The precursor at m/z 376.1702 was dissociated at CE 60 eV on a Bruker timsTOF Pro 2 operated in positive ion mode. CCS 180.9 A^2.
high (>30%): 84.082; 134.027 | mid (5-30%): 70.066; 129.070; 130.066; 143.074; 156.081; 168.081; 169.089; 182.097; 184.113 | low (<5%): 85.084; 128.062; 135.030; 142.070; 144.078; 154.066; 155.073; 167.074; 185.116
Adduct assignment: [M+H]+. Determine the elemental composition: C19H25N3O3S. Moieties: amide, sulfonamide, benzene ring, indole, piperidine. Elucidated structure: O=C(CCN1CCCS1(=O)=O)N1CCCCC1c1cc2ccccc2[nH]1.
